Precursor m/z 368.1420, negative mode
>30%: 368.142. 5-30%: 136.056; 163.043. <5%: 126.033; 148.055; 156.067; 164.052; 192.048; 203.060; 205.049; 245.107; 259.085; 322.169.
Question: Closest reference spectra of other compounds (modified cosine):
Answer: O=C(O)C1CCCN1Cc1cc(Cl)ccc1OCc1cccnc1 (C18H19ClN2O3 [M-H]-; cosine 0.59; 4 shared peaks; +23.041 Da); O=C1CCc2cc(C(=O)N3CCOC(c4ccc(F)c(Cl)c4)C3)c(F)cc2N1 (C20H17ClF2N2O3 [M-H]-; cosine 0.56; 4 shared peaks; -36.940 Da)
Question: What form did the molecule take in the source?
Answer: [M-H]-
Question: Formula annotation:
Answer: C20H20FN3O3
Question: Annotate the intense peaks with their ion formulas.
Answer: 136.056 C8H7FN-
Question: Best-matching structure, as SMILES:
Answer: C1CC(=O)Nc2cc(F)c(C(=O)N(C)C3CCOC3c3cccnc3)cc21
Question: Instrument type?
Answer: Bruker timsTOF Pro 2
Question: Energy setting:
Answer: 20/40/60 eV combined
Question: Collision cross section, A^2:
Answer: 190.5
